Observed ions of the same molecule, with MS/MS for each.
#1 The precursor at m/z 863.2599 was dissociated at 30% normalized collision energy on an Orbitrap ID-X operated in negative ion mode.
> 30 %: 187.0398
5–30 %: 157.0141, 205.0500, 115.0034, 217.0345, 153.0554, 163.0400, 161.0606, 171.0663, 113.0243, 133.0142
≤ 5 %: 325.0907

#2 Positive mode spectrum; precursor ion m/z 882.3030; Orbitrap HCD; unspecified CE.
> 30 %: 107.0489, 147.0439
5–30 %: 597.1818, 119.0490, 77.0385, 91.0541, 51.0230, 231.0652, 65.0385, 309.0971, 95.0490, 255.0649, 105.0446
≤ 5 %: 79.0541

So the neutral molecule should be 864.2672 from 863.2599 as [M-H]-; 864.2692 from 882.3030 as [M+NH4]+.
Which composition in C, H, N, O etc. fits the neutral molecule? C40H48O21
Fragment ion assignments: from the [M+NH4]+ precursor, 597.1818 C27H33O15+; 147.0439 C9H7O2+; 119.0490 C8H7O+; 107.0489 C7H7O+; 77.0385 C6H5+
Canonical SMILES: CC(C)CC1(C(=O)OCc2ccc(OC3OC(CO)C(O)C(O)C3O)cc2)CC(=O)OC(C(=O)O)CC(=O)OCC2OC(O1)C(OC(=O)C=Cc1ccc(O)cc1)C(O)C2O
